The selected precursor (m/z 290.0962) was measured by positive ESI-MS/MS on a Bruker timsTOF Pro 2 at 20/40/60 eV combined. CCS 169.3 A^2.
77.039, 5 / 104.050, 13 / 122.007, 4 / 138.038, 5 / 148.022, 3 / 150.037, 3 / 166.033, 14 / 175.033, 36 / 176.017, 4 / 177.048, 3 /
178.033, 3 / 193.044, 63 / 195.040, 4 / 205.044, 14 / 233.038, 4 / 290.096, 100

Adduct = [M+H]+
Candidate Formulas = C14H15N3O2S (+1.5 ppm), C9H10F3N7O (-3.4 ppm), C11H14ClF2N5 (-5.7 ppm); 42 CHNOPSFCl formulas within 10 ppm
Formula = C14H15N3O2S
Name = N-(prop-2-en-1-yl)-2-{7-thia-9,11-diazatricyclo[6.4.0.0,2,6]dodeca-1(12),2(6),8,10-tetraen-12-yloxy}acetamide
Smiles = O(CC(=O)NCC=C)c1ncnc2sc3c(c12)CCC3
